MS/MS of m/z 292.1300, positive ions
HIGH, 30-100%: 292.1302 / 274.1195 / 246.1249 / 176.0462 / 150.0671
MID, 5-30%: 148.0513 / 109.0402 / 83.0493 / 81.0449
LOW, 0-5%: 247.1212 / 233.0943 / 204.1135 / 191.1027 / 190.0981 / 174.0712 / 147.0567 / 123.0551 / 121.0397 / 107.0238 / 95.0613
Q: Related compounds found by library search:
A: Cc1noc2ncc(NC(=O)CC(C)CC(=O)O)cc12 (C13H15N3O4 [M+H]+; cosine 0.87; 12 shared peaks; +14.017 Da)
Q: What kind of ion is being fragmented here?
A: [M+H]+
Q: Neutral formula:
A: C14H17N3O4
Q: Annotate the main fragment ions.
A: 274.1195 C14H16N3O3+; 246.1249 C13H16N3O2+; 150.0671 C7H8N3O+
Q: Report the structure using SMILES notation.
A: CC(C)(CC(=O)O)CC(=O)Nc1cnc2onc(C)c2c1
Q: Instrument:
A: Bruker timsTOF Pro 2
Q: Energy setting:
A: 20/40/60 eV combined
Q: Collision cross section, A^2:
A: 237.2
